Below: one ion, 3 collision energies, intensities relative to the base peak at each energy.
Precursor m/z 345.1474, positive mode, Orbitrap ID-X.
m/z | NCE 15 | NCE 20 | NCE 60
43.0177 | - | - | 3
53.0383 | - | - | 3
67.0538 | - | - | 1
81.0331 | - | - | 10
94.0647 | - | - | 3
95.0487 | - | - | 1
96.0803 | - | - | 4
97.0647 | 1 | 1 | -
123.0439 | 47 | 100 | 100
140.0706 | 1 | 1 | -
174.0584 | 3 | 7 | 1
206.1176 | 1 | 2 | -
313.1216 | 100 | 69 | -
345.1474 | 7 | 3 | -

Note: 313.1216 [C14H21N2O4S+] is the top peak at low CE, replaced by 123.0439 [C7H7O2+] once the energy is high.
ADDUCT	[M+H]+
FRAGMENTS	313.1216 C14H21N2O4S+, 123.0439 C7H7O2+
FORMULA	C15H24N2O5S
SMILES	COC1(CNC(=O)c2cc(C)oc2C)CCN(S(C)(=O)=O)CC1
